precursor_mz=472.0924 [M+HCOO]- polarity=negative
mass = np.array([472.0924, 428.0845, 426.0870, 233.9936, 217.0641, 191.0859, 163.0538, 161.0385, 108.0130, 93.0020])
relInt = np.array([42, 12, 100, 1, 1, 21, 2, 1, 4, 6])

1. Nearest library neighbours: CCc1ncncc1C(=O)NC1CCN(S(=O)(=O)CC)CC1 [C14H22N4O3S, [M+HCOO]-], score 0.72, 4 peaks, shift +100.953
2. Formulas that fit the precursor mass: C16H21ClF3N3O3S (-0.5 ppm), C19H14F5N3O3 (-3.1 ppm), C21H19Cl2N5O (-5.8 ppm); 253 CHNOPSFCl formulas within 10 ppm
3. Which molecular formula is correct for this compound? C16H21ClF3N3O3S
4. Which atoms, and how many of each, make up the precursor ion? C17H22ClF3N3O5S-
5. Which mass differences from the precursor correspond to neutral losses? CH2O2 (formic acid from the adduct) to 426.0870
6. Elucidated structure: CCS(=O)(=O)N1CCC(NC(=O)NCc2ccc(C(F)(F)F)cc2Cl)CC1
7. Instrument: Bruker timsTOF Pro 2
8. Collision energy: stepped 20/40/60 eV
9. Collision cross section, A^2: 205.4
